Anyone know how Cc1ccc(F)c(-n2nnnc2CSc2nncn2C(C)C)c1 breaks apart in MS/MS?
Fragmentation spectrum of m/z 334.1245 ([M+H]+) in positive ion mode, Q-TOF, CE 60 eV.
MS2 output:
83.0299 (610), 89.0393 (397, C7H5+), 101.0050 (50, C2H3N3S+), 102.0129 (157, C2H4N3S+), 109.0453 (999, C7H6F+), 116.0501 (323), 131.0608 (70), 134.0406 (62), 135.0481 (105), 136.0553 (185), 151.0672 (62), 163.0672 (253)
CCS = 179.1
